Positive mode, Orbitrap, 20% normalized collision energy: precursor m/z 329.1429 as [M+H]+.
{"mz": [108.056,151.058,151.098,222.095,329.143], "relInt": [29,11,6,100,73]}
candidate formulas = C17H20N4OS (-0.5 ppm), C10H17FN10S (+4.2 ppm), C14H26F2O2S2 (+4.3 ppm), C12H15F3N8 (-4.7 ppm); 24 CHNOPSFCl formulas within 5 ppm
formula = C17H20N4OS
precursor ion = C17H21N4OS+
smiles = O=C(NCCn1ccn2nccc12)C1(c2cccs2)CCCC1
